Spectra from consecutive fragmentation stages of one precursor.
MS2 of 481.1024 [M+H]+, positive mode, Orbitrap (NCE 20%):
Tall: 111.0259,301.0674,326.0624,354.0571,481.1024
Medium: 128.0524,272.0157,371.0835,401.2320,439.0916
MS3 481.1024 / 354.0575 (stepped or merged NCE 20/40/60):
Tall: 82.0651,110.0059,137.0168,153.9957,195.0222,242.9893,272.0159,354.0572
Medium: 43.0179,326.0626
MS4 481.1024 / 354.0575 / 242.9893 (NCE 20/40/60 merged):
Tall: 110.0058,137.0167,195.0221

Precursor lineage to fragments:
C20H25N4O4S3+, minus C6H9NS gives C14H16N3O4S2+, minus C6H9NO gives C8H7N2O3S2+
Which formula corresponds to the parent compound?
C20H24N4O4S3
Structure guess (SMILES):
c1ccsc1CCNC(=O)C1CCN(S(=O)(=O)c2cc(-c3noc(C)n3)sc2C)CC1
